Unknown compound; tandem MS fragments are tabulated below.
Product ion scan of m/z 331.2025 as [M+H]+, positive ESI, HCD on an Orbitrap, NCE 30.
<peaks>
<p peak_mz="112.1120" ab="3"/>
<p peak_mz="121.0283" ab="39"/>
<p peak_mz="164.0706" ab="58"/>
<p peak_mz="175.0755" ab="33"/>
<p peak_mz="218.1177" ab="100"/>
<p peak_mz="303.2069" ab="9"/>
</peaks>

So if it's [M+H]+, the molecule itself is 331.2025 - 1.0073 = 330.1952 Da.
There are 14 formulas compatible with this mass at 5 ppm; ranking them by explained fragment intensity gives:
C19H26N2O3 +2.7 ppm, 100%
C12H26N8OS +0.6 ppm, 60%
C9H24F2N8O3 +3.9 ppm, 60%
Top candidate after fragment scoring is C19H26N2O3 at +2.7 ppm with RDBE 8.
Annotated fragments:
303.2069 C18H27N2O2+, loss of carbon monoxide (CO)
218.1177 C13H16NO2+, loss of C6H11NO
175.0755 C11H11O2+, loss of C8H16N2O
164.0706 C9H10NO2+, loss of C10H17NO
121.0283 C7H5O2+, loss of C12H22N2O
112.1120 C7H14N+, loss of C12H13NO3
Assigned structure O=C(c1ccc(OCC2CC2)cc1)N1CCNC(=O)C1CC(C)C; molecular formula C19H26N2O3.
